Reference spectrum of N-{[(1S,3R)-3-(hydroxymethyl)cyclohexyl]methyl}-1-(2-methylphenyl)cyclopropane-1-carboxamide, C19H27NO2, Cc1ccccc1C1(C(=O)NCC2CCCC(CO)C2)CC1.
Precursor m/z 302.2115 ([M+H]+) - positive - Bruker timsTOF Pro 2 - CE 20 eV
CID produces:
ion at 131.0861, 100 C10H11+;
ion at 302.2122, 82 C19H28NO2+;
ion at 159.0811, 43 C11H11O+;
ion at 284.2013, 14 C19H26NO+;
ion at 126.1283, 3 C8H16N+;
ion at 109.1013, 3 C8H13+;
ion at 176.1075, 2 C11H14NO+
CCS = 174.5
